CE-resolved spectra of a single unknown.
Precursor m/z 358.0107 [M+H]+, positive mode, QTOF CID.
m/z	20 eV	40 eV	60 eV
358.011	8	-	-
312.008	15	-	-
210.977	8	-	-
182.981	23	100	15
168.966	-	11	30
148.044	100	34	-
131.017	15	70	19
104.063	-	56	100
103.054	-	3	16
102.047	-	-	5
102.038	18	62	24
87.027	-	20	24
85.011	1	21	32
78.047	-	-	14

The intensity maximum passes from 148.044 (C5H10NO2S+) at low energy to 104.063 (C8H8+) at high energy.
{"formula": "C14H16BrNO3S", "name": "3-[3-(3-bromophenyl)propanamido]thiolane-3-carboxylic acid", "smiles": "O=C(CCc1cccc(Br)c1)NC1(C(=O)O)CCSC1"}
